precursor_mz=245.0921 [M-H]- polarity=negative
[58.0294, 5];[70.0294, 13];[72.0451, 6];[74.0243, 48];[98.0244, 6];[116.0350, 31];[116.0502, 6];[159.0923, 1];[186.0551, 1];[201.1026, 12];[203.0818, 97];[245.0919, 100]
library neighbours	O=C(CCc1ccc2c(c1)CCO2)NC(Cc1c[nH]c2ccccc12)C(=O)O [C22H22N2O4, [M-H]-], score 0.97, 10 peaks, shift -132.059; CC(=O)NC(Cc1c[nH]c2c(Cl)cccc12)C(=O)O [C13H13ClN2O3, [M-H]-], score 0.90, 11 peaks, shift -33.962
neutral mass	246.1004
candidate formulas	C8H14F4N2O2 (+1.0 ppm), C10H18ClF3O (-1.8 ppm), C11H16F2N2S (-3.5 ppm), C13H14N2O3 (-4.3 ppm); 8 CHNOPSFCl formulas within 5 ppm
formula	C13H14N2O3
fragments	203.0818 C11H11N2O2-; 116.0350 C4H6NO3-; 74.0243 C2H4NO2-
smiles	CC(=O)NC(Cc1c[nH]c2ccccc12)C(=O)O
name	N-Acetyl-DL-tryptophan
instrument	Orbitrap ID-X
collision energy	20% (normalized)
